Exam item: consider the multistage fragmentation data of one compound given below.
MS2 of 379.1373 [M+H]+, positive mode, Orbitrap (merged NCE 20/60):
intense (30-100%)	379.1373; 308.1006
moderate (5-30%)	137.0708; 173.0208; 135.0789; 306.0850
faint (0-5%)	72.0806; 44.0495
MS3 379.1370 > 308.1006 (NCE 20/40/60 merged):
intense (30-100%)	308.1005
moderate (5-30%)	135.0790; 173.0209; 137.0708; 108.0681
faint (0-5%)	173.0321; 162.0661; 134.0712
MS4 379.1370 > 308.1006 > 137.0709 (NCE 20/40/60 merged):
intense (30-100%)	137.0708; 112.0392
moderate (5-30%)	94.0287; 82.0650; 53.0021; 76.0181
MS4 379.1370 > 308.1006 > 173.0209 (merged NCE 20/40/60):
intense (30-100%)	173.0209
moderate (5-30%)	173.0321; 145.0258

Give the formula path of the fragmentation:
C18H18F3N4O2+ -(C3H5NO)-> C15H13F3N3O+ -(C7H9N3)-> C8H4F3O+
- Elemental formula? C18H17F3N4O2
- Output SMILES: CCN1CCN(c2ccc(NC(=O)c3ccc(C(F)(F)F)cc3)cn2)C1=O
